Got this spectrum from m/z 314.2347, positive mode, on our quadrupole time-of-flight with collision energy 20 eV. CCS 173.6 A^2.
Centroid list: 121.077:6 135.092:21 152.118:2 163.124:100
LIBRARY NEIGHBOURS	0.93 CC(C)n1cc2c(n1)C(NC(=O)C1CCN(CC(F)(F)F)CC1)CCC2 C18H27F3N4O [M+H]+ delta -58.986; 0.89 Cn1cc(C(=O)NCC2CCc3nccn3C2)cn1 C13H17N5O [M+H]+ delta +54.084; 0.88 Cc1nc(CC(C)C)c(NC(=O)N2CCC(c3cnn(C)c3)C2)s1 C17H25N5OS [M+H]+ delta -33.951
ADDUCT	[M+H]+
FORMULA	C18H27N5
PRECURSOR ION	C18H28N5+
NAME	N-{[2-(dimethylamino)pyridin-3-yl]methyl}-1-(propan-2-yl)-4,5,6,7-tetrahydro-1H-indazol-7-amine
SMILES	C1CCC(NCc2cccnc2N(C)C)c2c1cnn2C(C)C
